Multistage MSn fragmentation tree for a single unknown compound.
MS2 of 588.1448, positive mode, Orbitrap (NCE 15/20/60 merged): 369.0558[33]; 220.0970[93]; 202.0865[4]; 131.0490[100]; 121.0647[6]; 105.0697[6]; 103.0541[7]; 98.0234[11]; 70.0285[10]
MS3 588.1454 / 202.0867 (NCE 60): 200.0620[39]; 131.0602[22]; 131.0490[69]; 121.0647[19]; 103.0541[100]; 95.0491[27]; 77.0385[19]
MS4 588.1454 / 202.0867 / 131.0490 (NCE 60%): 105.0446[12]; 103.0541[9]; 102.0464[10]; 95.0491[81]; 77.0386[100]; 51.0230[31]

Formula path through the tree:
C32H28Cl2N3O4+, minus C20H16Cl2N2O2 gives C12H12NO2+, minus C3H5NO gives C9H7O+
Which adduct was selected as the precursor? [M+H]+. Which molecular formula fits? C32H27Cl2N3O4. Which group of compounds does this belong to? Organoheterocyclic compounds > Azoles > Pyrazoles. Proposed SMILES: COc1ccc2cc(-c3cc(-c4cc(Cl)cc(Cl)c4)nn3C(C)c3ccc(C(=O)NCCC(=O)O)cc3)ccc2c1.
